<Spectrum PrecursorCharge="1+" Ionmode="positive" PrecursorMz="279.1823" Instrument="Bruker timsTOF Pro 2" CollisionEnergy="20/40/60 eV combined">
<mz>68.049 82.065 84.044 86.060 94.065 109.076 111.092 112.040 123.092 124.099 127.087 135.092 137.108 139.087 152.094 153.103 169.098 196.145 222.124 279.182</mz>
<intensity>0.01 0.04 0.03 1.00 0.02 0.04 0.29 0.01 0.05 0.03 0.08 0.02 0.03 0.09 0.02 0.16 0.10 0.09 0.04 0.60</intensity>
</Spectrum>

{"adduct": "[M+H]+", "formula": "C14H22N4O2", "fragments": "153.103 C8H13N2O+; 111.092 C6H11N2+; 86.060 C4H8NO+", "smiles": "Cc1nn(C)c(C)c1C1COCCN1C(=O)NC1CC1", "name": "N-cyclopropyl-3-(1,3,5-trimethyl-1H-pyrazol-4-yl)morpholine-4-carboxamide"}
